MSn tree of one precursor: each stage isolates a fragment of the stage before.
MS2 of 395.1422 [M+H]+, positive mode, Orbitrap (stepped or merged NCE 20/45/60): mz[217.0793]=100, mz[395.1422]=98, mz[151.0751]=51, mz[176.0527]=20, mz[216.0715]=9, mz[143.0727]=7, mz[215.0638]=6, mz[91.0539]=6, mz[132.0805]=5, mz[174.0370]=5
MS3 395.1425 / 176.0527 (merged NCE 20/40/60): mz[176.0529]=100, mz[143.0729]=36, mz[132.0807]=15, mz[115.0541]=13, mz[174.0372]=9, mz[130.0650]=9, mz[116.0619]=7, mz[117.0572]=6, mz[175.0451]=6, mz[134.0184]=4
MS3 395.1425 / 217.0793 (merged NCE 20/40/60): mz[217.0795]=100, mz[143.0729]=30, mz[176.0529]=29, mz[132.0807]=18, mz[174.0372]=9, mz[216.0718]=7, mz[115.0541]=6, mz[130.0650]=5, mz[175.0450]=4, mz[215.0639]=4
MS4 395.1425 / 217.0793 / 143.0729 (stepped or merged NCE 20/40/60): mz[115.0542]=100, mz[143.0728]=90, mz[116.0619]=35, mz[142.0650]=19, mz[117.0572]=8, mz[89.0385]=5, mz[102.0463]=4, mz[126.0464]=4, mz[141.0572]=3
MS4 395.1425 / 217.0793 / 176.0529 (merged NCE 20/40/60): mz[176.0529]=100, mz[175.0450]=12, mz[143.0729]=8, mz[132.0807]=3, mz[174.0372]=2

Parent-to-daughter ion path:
C22H23N2O3S+, minus C12H13NO3 gives C10H10NS+
C22H23N2O3S+, minus C10H10O3 gives C12H13N2S+, minus C2H4NS gives C10H9N+
C22H23N2O3S+, minus C10H10O3 gives C12H13N2S+, minus C2H3N gives C10H10NS+
Molecular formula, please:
C22H22N2O3S
Best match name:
2-(3,5-DIMETHOXYPHENYL)-1-[5-(2-METHYL-1,3-THIAZOL-4-YL)-2,3-DIHYDRO-1H-INDOL-1-YL]ETHAN-1-ONE
Please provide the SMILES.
COc1cc(CC(=O)N2CCc3cc(-c4csc(C)n4)ccc32)cc(OC)c1
